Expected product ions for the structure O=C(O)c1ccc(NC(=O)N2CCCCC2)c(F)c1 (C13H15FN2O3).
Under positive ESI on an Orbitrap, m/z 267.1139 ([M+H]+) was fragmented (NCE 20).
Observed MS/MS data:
267.1136  100 (C13H16FN2O3+), 138.0346  11 (C7H5FNO+), 112.0753  48 (C6H10NO+), 86.0960  65 (C5H12N+), 69.0695  8 (C5H9+)
